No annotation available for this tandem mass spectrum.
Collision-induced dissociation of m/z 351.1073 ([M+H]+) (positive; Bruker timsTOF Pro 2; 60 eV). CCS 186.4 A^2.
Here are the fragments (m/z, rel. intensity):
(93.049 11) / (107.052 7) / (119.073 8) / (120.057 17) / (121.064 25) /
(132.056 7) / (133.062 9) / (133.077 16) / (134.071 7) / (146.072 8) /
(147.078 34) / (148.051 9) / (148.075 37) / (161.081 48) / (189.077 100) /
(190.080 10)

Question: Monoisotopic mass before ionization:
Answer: 350.0991
Question: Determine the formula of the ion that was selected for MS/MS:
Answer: C16H14F3N4O2+
Question: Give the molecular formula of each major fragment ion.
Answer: 189.077 C9H9N4O+; 161.081 C8H9N4+; 134.071 C7H8N3+
Question: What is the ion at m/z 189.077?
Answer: C9H9N4O+
Question: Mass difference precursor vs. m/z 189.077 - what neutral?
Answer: C7H5F3O
Question: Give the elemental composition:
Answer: C16H13F3N4O2
Question: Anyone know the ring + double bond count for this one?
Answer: 11
Question: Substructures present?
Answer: amide; benzene ring; pyridine; pyrazole; trifluoromethyl
Question: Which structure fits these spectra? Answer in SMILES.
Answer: Cc1n[nH]c2ncc(NC(=O)COc3ccc(C(F)(F)F)cc3)cc12
